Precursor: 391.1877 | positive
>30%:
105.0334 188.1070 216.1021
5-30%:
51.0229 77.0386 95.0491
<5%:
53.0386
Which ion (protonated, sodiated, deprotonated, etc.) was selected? [M+H]+
Monoisotopic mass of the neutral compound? 390.1804
Anyone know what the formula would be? C21H22N6O2
Write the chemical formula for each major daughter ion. 216.1021 C13H14NO2+; 188.1070 C12H14NO+; 105.0334 C7H5O+
Please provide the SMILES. O=C(NCc1nnnn1-c1ccccc1)C1CCCCN1C(=O)c1ccccc1
Which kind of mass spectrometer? Orbitrap ID-X, MSn scans merged into one pseudo-MS2
Collision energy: merged NCE 15/20/40/60
